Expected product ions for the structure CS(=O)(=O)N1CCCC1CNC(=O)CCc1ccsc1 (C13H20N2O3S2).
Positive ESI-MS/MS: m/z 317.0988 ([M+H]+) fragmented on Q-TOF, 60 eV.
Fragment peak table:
67.055 2 C5H7+
77.040 5
82.066 3 C5H8N+
83.074 3 C5H9N+
84.082 49 C5H10N+
97.011 100 C5H5S+
108.012 5 C2H6NO2S+
111.027 22 C6H7S+
162.059 7 C6H12NO2S+
Ion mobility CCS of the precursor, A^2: 168.4
